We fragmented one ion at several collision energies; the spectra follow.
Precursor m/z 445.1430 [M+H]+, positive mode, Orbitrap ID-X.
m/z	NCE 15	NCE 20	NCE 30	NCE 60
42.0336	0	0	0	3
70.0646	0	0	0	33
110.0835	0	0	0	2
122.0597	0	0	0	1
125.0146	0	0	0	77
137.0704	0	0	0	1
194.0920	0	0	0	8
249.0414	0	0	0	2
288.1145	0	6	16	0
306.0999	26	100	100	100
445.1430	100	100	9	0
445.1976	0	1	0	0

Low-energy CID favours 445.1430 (C22H23ClFN4O3+), whereas high-energy CID favours 306.0999 (C15H17ClN3O2+).
Assign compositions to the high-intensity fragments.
306.0999 C15H17ClN3O2+; 288.1145 C15H15FN3O2+; 70.0646 C4H8N+
Formula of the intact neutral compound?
C22H22ClFN4O3
Compound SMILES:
c1cc(Cl)ccc1CN1C(=O)NC2(CCN(CC(=O)Nc3ccccc3F)CC2)C1=O
